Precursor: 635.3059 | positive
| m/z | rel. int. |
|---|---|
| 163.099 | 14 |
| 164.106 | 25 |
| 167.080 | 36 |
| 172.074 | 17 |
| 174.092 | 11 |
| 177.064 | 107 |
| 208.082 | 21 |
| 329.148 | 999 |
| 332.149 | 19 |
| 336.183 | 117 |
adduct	[2M+Na]+
neutral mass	306.1580
formula	C16H22N2O4
fragments	329.148 C16H22N2NaO4+, 177.064 C7H10N2NaO2+, 167.080 C6H12N2NaO2+
smiles	COC1CC(C(N)=O)N(C(=O)COc2cc(C)ccc2C)C1
name	(2S,4S)-1-[2-(2,5-dimethylphenoxy)acetyl]-4-methoxypyrrolidine-2-carboxamide
instrument	Bruker timsTOF Pro 2
collision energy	stepped 20/40/60 eV
ccs	247.8
